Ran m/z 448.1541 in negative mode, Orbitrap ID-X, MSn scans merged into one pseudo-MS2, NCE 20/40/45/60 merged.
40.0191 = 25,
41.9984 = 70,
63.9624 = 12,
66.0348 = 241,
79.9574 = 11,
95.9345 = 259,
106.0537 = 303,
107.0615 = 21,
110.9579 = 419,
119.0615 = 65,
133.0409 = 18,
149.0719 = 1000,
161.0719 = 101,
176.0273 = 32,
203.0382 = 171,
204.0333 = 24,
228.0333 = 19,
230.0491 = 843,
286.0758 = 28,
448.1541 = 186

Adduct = [M-H]-
Neutral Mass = 449.1619
Formula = C24H24ClN5O2
Smiles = C1CC(C(=O)Nc2ccc(NC(C)=O)cc2)CN(c2ccc(-c3ccc(Cl)cc3)nn2)C1
